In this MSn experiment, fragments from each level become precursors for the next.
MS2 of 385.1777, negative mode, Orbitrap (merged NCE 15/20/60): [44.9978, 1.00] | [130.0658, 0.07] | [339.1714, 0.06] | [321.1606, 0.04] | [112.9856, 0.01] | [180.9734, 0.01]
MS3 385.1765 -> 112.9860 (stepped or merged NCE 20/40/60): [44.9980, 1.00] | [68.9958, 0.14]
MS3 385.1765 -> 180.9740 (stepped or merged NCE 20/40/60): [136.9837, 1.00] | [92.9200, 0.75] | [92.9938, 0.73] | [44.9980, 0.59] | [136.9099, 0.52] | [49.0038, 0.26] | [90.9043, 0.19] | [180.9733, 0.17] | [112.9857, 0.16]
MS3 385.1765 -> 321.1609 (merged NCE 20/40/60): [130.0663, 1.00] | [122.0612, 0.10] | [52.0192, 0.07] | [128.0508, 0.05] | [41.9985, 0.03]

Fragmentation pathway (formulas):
C21H25N2O5- -(CH4O3)-> C20H21N2O2-
{"adduct": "[M+HCOO]-", "formula": "C20H24N2O3", "smiles": "CC(C)Oc1ccccc1CNC(=O)NC1c2ccccc2CC1O"}
